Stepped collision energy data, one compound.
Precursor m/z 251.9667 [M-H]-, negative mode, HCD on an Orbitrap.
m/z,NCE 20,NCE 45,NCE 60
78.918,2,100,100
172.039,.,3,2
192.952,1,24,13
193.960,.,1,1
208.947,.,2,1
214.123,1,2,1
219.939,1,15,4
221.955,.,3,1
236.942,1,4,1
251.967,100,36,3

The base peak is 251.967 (C10H7BrNO2-) when the collision energy is low and 78.918 (Br-) when it is high.
Q: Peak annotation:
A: 219.939 C9H3BrNO-; 192.952 C8H4BrN-; 78.918 Br-
Q: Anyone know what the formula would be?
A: C10H8BrNO2
Q: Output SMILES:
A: COC(=O)c1c[nH]c2cc(Br)ccc12
Q: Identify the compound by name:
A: Methyl 6-bromo-1H-indole-3-carboxylate
Q: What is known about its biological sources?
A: Iotrochota purpurea
